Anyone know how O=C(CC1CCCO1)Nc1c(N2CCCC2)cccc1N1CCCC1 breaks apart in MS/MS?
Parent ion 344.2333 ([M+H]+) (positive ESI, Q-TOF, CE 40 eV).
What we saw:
| m/z | rel. int. | ion |
|---|---|---|
| 188.1187 | 12 | C11H14N3+ |
| 213.1360 | 15 |  |
| 230.1662 | 73 | C14H20N3+ |
| 232.1815 | 93 | C14H22N3+ |
| 256.1812 | 25 | C16H22N3+ |
| 324.2080 | 32 |  |
| 326.2238 | 100 | C20H28N3O+ |
| 344.2338 | 17 | C20H30N3O2+ |
Ion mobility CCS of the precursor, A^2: 182.1
